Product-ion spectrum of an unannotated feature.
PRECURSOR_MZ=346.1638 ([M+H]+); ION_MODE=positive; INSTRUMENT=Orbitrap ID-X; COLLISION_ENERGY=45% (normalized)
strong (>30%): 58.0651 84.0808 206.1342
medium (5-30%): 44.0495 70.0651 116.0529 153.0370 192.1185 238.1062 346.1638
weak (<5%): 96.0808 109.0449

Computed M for [M+H]+: 346.1638 - 1.0073 = 345.1565
Of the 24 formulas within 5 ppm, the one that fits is C20H24FNOS (+0.8 ppm, RDBE 9).
Assign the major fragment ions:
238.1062 C13H17FNS+, loss of C7H8O
206.1342 C13H17FN+, loss of C7H8OS
192.1185 C12H15FN+, loss of C8H10OS
153.0370 C8H9OS+, loss of C12H16FN
116.0529 C5H10NS+, loss of C15H15FO
84.0808 C5H10N+, loss of C15H15FOS; tetrahydropyridinium (piperidine type)
70.0651 C4H8N+, loss of C16H17FOS
58.0651 C3H8N+, loss of C17H17FOS
44.0495 C2H6N+, loss of C18H19FOS
The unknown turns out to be 4-({[4-(4-fluorophenyl)-1-methyl-3-piperidinyl]methyl}sulfanyl)phenyl methyl ether; its formula is C20H24FNOS and its SMILES is COc1ccc(SCC2CN(C)CCC2c2ccc(F)cc2)cc1.
